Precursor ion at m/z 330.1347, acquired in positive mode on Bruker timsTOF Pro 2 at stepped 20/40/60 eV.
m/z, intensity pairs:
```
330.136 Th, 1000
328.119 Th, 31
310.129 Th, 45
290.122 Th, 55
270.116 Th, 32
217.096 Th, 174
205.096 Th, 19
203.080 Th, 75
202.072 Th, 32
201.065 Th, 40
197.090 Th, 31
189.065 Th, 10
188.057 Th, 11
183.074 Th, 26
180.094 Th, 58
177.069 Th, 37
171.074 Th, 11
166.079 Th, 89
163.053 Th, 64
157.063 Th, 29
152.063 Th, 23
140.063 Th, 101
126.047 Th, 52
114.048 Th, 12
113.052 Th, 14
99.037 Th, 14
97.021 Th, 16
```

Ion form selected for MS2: [M+H]+
Which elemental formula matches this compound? C14H15F4N5
What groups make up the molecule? aniline nitrogen; piperidine; imidazole; pyrimidine; trifluoromethyl; aryl fluoride
Structure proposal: Cn1cc(C(F)(F)F)nc1C1CCCN(c2ncc(F)cn2)C1
